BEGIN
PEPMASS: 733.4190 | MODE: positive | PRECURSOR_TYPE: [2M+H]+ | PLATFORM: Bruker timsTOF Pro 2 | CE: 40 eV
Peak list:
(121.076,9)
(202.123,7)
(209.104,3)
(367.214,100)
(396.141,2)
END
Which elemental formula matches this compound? C21H26N4O2. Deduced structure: C(=O)(NC1CCc2cn[nH]c2C1)C(=O)N1CCC(C)C(c2ccccc2)C1. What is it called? 2-(4-methyl-3-phenylpiperidin-1-yl)-2-oxo-N-(4,5,6,7-tetrahydro-1H-indazol-6-yl)acetamide.
